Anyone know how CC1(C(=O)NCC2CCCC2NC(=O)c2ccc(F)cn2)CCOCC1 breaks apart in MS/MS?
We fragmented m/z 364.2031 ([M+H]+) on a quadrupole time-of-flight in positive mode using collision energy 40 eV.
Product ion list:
strong (>30%): 81.0704 [C6H9+] 99.0808 [C6H11O+] 141.0466 [C6H6FN2O+]
medium (5-30%): 79.0547 [C6H7+] 96.0248 [C5H3FN+] 124.0198 [C6H3FNO+] 127.0762 [C7H11O2+] 220.1247 [C12H15FN3+] 221.1095 [C12H14FN2O+] 224.1650 [C13H22NO2+]
weak (<5%): 153.0468 [C7H6FN2O+]
CCS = 187.6
